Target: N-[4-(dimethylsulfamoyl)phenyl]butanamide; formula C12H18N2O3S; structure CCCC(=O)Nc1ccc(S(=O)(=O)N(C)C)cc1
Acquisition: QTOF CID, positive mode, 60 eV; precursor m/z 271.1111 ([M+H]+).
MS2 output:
• 65.039:56.6
• 77.039:7.5 C6H5+
• 78.046:4.8 C6H6+
• 79.054:5.3 C6H7+
• 80.049:77.6
• 91.054:6.7
• 92.050:100.0 C6H6N+
• 104.049:17.9 C7H6N+
• 105.056:12.2
• 106.066:8.3 C7H8N+
• 108.045:66.1
• 117.057:13.6 C8H7N+
• 118.065:36.3 C8H8N+
• 118.069:5.6
• 132.080:3.7 C9H10N+
CCS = 164.9
